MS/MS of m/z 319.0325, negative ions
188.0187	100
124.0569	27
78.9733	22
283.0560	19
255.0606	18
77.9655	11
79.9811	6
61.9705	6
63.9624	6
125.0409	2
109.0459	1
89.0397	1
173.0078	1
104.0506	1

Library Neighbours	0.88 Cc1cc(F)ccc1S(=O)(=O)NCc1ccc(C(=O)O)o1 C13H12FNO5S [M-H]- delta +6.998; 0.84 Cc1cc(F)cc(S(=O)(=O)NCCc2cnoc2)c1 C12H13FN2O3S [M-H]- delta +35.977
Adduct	[M+Cl]-
Neutral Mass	284.0631
Formula	C12H13FN2O3S
Precursor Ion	C12H13ClFN2O3S-
Smiles	Cc1c(F)cccc1S(=O)(=O)NCCc1cnoc1
Instrument	Orbitrap ID-X, MSn scans merged into one pseudo-MS2
Collision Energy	NCE 15/20/40/60 merged
